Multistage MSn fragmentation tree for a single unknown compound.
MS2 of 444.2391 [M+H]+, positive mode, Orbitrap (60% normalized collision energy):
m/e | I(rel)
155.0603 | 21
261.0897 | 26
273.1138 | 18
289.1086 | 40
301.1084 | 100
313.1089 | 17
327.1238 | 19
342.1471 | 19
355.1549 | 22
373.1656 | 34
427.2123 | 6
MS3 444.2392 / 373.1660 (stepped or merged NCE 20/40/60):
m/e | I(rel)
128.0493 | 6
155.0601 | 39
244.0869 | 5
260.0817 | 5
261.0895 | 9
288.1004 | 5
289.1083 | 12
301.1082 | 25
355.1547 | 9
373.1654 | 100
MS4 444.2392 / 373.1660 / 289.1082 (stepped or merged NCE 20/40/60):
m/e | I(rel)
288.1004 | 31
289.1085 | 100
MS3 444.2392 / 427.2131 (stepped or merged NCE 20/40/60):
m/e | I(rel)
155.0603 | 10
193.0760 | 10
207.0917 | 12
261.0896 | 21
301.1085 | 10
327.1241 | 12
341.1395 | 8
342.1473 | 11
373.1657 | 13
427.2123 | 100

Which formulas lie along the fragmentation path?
C26H30N5O2+, minus C4H9N gives C22H21N4O2+, minus C5H8O gives C17H13N4O+
C26H30N5O2+, minus H3N gives C26H27N4O2+
{"formula": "C26H29N5O2", "name": "Crenolanib", "smiles": "CC1(COc2ccc3c(c2)ncn3-c2ccc3cccc(N4CCC(N)CC4)c3n2)COC1"}
